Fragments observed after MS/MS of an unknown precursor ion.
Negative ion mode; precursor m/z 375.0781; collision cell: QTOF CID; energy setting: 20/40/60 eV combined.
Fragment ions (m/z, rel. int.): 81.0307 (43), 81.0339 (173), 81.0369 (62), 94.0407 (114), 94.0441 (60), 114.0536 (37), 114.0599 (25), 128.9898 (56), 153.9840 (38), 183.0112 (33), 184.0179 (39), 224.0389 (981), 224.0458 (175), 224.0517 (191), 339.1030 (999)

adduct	[M+Cl]-
formula	C15H18ClFN4O2
smiles	CC(C)(O)CNC(=O)Nc1ccnn1Cc1ccc(Cl)c(F)c1
